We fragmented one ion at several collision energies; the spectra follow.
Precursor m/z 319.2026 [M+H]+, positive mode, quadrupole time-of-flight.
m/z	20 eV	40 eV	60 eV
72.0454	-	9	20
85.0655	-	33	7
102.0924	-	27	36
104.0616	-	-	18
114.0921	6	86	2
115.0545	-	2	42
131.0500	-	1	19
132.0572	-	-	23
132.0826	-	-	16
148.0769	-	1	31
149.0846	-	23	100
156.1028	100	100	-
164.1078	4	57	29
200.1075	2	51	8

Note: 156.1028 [C8H14NO2+] is the top peak at low CE, replaced by 149.0846 [C9H11NO+] once the energy is high.
What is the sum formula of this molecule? C18H26N2O3. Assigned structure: COc1ccc2c(c1NC(=O)CCNC(=O)C(C)(C)C)CCC2.
